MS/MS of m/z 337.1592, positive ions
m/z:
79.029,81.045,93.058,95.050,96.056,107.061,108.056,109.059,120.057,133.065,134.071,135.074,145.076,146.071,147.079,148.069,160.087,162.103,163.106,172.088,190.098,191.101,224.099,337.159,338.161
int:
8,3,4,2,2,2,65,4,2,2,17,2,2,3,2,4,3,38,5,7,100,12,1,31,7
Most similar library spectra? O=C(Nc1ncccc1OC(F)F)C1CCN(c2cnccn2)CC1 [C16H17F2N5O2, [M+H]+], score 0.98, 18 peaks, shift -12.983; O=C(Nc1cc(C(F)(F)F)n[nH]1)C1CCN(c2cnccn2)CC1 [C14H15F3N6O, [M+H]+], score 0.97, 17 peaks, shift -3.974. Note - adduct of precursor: [M+H]+. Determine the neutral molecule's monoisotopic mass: 336.1510. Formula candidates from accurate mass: C15H18F2N6O (+2.7 ppm), C12H22F2N6OS (-7.3 ppm), C19H25ClO3 (+8.0 ppm); 48 CHNOPSFCl formulas within 10 ppm. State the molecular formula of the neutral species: C15H18F2N6O. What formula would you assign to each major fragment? 190.098 C10H12N3O+, 162.103 C9H12N3+, 134.071 C7H8N3+, 108.056 C5H6N3+, 79.029 C4H3N2+. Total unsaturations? 9. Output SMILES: O=C(Nc1ccn(CC(F)F)n1)C1CCN(c2cnccn2)CC1. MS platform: Bruker timsTOF Pro 2. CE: stepped 20/40/60 eV. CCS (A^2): 175.2.
